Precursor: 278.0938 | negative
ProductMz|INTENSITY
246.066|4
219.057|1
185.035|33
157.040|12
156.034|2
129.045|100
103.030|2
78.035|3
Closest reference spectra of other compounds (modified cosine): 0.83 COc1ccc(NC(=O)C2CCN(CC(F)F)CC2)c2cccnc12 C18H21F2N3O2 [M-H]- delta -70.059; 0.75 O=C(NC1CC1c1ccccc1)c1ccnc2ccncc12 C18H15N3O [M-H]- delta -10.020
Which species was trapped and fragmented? [M-H]-
Empirical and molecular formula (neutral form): C16H13N3O2
For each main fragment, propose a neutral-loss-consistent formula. 246.066 C15H8N3O-; 185.035 C10H5N2O2-; 157.040 C9H5N2O-; 129.045 C8H5N2-
Assigned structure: COc1ccc(NC(=O)c2cccnc2)c2cccnc12
MS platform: Bruker timsTOF Pro 2
Collision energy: 60 eV
CCS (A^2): 166.1
